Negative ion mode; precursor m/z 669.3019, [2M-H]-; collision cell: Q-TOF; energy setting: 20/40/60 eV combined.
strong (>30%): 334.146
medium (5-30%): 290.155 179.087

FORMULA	C18H22FNO4
FRAGMENTS	334.146 C18H21FNO4-, 179.087 C11H12FO-
RDBE	8
SMILES	C1COCCC1(C(=O)N1CCC(C)(C(=O)O)C1)c1cccc(F)c1
